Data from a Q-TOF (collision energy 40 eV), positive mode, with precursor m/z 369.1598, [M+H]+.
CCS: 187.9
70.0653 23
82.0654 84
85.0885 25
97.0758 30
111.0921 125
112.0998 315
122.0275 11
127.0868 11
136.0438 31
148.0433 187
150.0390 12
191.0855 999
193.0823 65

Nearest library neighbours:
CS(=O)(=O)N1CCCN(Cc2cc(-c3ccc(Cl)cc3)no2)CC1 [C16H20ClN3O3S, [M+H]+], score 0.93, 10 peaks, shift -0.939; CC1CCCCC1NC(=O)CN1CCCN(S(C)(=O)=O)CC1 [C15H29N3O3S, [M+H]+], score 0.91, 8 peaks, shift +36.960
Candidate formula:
C16H24N4O4S
Peak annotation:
148.0433 C5H10NO2S+, 112.0998 C6H12N2+, 111.0921 C6H11N2+
Best-matching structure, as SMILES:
CNC(=O)c1cccc(NC(=O)CN2CCCN(S(C)(=O)=O)CC2)c1
What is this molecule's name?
3-[2-(4-methanesulfonyl-1,4-diazepan-1-yl)acetamido]-N-methylbenzamide
